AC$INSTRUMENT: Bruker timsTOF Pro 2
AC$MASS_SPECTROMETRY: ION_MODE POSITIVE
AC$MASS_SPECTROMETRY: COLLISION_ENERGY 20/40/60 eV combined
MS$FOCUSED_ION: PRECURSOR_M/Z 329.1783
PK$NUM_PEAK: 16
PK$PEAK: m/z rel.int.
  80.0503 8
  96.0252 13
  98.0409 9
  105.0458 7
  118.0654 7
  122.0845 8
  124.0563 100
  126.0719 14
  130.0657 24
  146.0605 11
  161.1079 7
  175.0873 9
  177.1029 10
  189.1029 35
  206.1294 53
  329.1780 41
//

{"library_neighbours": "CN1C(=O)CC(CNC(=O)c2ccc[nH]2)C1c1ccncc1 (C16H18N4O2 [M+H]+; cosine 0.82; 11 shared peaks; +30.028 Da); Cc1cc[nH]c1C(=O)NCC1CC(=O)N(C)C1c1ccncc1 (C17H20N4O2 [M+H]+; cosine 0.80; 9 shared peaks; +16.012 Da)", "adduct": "[M+H]+", "candidate_formulas": "C17H26ClFN2O (-2.3 ppm), C18H21FN4O (+3.3 ppm), C13H28O9 (-7.0 ppm), C13H21F5N4 (+7.3 ppm), C11H18F2N10 (+8.0 ppm); 38 CHNOPSFCl formulas within 10 ppm", "formula": "C18H21FN4O", "precursor_ion": "C18H22FN4O+", "smiles": "CC(NCC1CC(=O)N(C)C1c1ccncc1)c1cncc(F)c1", "name": "(4S,5R)-4-({[1-(5-fluoropyridin-3-yl)ethyl]amino}methyl)-1-methyl-5-(pyridin-4-yl)pyrrolidin-2-one"}
